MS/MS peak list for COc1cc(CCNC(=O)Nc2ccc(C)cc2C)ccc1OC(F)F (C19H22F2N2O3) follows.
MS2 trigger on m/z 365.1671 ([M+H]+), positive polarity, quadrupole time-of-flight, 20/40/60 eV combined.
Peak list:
**High (30-100%)** 151.0759 / 201.0727 [C10H11F2O2+] / 218.0994 [C10H14F2NO2+] / 325.1550 [C19H21N2O3+]
**Mid (5-30%)** 77.0390 [C6H5+] / 91.0547 [C7H7+] / 103.0548 [C8H7+] / 105.0703 [C8H9+] / 107.0735 [C7H9N+] / 119.0496 [C8H7O+] / 120.0812 [C8H10N+] / 122.0969 [C8H12N+] / 134.0971 / 161.0603 / 181.0663 [C10H10FO2+] / 365.1671 [C19H23F2N2O3+]
Ion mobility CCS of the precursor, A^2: 183.4
